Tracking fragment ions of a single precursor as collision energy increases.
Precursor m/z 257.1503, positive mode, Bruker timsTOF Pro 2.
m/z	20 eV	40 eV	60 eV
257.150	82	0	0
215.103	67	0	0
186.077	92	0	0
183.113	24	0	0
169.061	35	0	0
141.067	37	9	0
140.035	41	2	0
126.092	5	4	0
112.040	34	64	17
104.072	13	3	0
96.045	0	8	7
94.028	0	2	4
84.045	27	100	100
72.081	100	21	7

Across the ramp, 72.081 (C4H10N+) is the base peak at the low end and 84.045 (C4H6NO+) at the high end.
{"adduct": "[M+H]+", "fragments": "215.103 C9H15N2O4+, 186.077 C8H12NO4+, 183.113 C9H15N2O2+, 169.061 C7H9N2O3+, 141.067 C6H9N2O2+, 140.035 C6H6NO3+, 112.040 C5H6NO2+, 104.072 C4H10NO2+", "formula": "C12H20N2O4", "smiles": "CCOC(=O)CNC(=O)C1CC(=O)N(C(C)C)C1"}
